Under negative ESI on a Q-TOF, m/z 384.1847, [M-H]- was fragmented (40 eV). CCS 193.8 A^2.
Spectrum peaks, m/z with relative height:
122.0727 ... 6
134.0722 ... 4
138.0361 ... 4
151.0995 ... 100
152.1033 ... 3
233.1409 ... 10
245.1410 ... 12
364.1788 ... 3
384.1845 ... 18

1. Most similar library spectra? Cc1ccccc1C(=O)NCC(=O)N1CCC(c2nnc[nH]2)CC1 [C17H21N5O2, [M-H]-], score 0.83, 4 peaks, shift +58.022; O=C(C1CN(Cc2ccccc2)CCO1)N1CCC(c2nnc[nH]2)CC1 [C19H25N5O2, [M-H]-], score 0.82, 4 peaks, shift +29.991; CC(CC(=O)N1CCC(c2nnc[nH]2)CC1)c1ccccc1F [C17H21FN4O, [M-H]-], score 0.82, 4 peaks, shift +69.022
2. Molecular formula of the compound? C20H24FN5O2
3. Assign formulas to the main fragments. 245.1410 C13H17N4O-, 233.1409 C12H17N4O-, 151.0995 C7H11N4-
4. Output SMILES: O=C(c1ccc(F)cc1)N1CCCC(C(=O)N2CCC(c3nnc[nH]3)CC2)C1
